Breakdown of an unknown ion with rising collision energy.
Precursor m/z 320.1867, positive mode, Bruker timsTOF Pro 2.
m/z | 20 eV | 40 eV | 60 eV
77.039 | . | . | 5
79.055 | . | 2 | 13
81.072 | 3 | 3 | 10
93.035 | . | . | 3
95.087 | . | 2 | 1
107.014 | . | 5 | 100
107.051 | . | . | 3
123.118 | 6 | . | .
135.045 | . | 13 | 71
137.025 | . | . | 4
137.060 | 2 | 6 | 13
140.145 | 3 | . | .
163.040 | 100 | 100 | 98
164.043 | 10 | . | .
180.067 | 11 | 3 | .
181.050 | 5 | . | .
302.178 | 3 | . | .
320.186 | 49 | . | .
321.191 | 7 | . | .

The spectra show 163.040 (C9H7O3+) as the strongest signal at low energy, with 107.014 (C6H3O2+) taking its place at high energy.
{"adduct": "[M+H]+", "fragments": "180.067 C9H10NO3+; 163.040 C9H7O3+; 137.060 C8H9O2+; 135.045 C8H7O2+; 107.014 C6H3O2+; 79.055 C6H7+", "formula": "C18H25NO4", "smiles": "O=C(NC(CCO)C1CCCCC1)c1ccc2c(c1)OCCO2"}
